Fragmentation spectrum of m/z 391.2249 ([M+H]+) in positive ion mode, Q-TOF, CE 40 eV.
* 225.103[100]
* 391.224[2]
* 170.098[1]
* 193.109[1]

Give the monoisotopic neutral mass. 390.2168. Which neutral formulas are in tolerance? C22H26N6O (+2.1 ppm), C14H27F5N6O (+2.5 ppm), C15H31N6O4P (+8.2 ppm); 60 CHNOPSFCl formulas within 10 ppm. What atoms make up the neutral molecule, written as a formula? C22H26N6O. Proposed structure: Cc1nc(C2CCCN(C(=O)c3nn(-c4ccccc4C)c4c3CCC4)C2)n[nH]1.
